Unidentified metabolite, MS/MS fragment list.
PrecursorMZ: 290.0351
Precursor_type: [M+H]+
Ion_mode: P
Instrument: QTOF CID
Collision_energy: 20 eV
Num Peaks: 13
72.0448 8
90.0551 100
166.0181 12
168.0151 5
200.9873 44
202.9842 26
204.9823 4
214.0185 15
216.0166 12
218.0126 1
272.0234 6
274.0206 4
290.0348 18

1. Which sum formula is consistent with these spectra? C12H13Cl2NO3
2. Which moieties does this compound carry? amide, alcohol, benzene ring, aryl chloride
3. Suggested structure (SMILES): C(O)C(=O)N(C)C1c2cc(Cl)cc(Cl)c2CC1O
